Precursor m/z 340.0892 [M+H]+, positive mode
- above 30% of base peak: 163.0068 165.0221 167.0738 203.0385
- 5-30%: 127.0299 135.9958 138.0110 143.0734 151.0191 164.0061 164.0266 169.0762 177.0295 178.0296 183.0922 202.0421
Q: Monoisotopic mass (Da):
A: 339.0808
Q: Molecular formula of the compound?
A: C15H18ClN3O2S
Q: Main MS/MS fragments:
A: 167.0738 C12H9N+; 165.0221 C8H6ClN2+; 163.0068 C8H4ClN2+
Q: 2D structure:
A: N#Cc1cccc(Cl)c1N1CCC(N2CCCS2(=O)=O)CC1
Q: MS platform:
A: Bruker timsTOF Pro 2
Q: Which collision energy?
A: 60 eV
Q: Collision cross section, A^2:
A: 168.9
